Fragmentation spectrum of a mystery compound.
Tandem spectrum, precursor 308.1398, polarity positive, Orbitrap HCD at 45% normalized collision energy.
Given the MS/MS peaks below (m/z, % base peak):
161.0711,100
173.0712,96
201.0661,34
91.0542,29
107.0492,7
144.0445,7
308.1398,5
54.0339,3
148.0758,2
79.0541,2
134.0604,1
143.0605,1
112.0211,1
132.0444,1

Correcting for [M+H]+, the parent compound comes out at 308.1398 - 1.0073 = 307.1325 Da.
Of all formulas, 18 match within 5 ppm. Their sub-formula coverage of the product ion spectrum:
C9H19FN7O2P +1.1 ppm, 61%
C18H17N3O2 +1.5 ppm, 100%
C15H18FN3O3 -2.3 ppm, 100%
C8H15F2N9O2 +2.8 ppm, 99%
C8H18FN9OS -4.5 ppm, 87%
Result: C18H17N3O2 (+1.5 ppm, RDBE 12). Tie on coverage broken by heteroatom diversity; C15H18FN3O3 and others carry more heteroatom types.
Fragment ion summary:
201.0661 C11H9N2O2+, loss of C7H9N
173.0712 C10H9N2O+, loss of C8H9NO
161.0711 C9H9N2O+, loss of C9H9NO
144.0445 C9H6NO+, loss of C9H12N2O
91.0542 C7H7+, loss of C11H11N3O2; benzyl/tropylium
Structural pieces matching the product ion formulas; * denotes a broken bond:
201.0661 *C(=O)COc1nc(C)nc2ccccc12
173.0712 *COc1nc(C)nc2ccccc12
161.0711 *Oc1nc(C)nc2ccccc12
91.0542 *Cc1ccccc1
Note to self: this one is Cc1nc(OCC(=O)NCc2ccccc2)c2ccccc2n1, C18H17N3O2.
Remember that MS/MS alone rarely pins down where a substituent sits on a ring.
